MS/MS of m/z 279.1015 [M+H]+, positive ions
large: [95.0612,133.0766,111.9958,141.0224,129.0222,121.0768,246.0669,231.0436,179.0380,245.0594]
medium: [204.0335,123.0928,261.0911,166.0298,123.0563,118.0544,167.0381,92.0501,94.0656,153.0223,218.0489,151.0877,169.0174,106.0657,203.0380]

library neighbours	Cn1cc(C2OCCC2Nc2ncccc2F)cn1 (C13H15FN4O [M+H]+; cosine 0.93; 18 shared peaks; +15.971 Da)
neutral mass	278.0934
formula	C13H15ClN4O
fragments	141.0224 C6H6ClN2+, 133.0766 C8H9N2+, 129.0222 C5H6ClN2+, 111.9958 C5H3ClN+, 95.0612 C5H7N2+
smiles	Cn1cc(C2OCCC2Nc2ncccc2Cl)cn1
instrument	Bruker timsTOF Pro 2
collision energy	40 eV
ccs	161.3
